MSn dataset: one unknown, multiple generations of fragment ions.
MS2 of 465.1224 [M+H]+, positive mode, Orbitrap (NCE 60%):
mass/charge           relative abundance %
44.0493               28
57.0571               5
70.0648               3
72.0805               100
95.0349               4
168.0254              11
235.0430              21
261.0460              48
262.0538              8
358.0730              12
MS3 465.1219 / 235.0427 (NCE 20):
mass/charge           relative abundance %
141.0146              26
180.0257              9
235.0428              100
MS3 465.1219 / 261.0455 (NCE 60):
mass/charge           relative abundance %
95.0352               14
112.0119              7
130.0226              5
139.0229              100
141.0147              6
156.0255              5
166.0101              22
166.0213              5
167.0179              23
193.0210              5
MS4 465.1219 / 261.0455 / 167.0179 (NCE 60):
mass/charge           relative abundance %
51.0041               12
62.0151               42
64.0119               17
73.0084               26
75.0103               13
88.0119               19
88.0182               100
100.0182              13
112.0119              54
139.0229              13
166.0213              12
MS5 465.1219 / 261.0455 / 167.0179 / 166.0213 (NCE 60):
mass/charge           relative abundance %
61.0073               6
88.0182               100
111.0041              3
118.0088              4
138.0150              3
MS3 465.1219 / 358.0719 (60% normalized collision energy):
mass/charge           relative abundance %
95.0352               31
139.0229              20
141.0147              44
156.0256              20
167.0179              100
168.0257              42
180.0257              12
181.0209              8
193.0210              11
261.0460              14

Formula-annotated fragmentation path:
C18H19ClF5N6O+, minus C4H10ClN gives C14H9F5N5O+
Formula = C18H18ClF5N6O
Smiles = CNCCCOc1cc(F)c(-c2c(Cl)nc3ncnn3c2NC(C)C(F)(F)F)c(F)c1
Name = Cevipabulin
